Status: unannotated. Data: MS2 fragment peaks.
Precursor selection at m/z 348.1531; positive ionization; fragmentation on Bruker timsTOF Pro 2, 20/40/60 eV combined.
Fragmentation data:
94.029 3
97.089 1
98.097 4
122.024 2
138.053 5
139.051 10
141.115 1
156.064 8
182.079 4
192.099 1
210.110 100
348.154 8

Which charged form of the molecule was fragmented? [M+H]+
Elemental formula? C15H20F3N3O3
Assigned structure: CC(O)(CN1CCC(Oc2ccnc(C(N)=O)c2)CC1)C(F)(F)F
